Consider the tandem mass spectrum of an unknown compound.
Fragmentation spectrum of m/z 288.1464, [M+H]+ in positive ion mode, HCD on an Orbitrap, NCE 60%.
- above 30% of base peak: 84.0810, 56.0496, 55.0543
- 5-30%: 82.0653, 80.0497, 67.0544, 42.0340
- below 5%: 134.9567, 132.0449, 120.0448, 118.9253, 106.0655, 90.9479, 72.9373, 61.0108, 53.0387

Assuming [M+H]+, subtracting the adduct gives 288.1464 - 1.0073 = 287.1391 Da for the neutral.
Entry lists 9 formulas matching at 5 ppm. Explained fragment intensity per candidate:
C11H18FN5O3 -0.9 ppm, 93%
C12H22N3O3P -2.6 ppm, 93%
C14H17N5O2 +3.1 ppm, 94%
C13H22ClN3O2 -3.2 ppm, 92%
C14H25NOS2 +4.8 ppm, 94%
Result: C14H17N5O2 (+3.1 ppm, RDBE 9). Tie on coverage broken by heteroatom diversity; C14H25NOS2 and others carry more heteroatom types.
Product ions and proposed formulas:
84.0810 C5H10N+, loss of C9H8N4O2; tetrahydropyridinium (piperidine type)
82.0653 C5H8N+, loss of C9H10N4O2
56.0496 C3H6N+, loss of C11H12N4O2
55.0543 C4H7+, loss of C10H11N5O2
42.0340 C2H4N+, loss of C12H14N4O2
The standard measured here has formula C14H17N5O2 and structure O=C(Nc1ccccc1O)c1cn(C2CCNCC2)nn1.
Heads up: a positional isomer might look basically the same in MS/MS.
